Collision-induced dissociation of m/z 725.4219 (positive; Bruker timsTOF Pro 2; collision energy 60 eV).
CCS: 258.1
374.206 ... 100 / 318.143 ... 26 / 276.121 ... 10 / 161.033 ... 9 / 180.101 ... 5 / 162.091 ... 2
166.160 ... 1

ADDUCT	[2M+Na]+
FORMULA	C18H29N3O4
FRAGMENTS	374.206 C18H29N3NaO4+, 318.143 C14H21N3NaO4+, 180.101 C8H15NNaO2+, 161.033 C6H6N2NaO2+
SMILES	CC(C)(C)c1noc(CCCC(=O)N2CCCC(CCC(=O)O)C2)n1
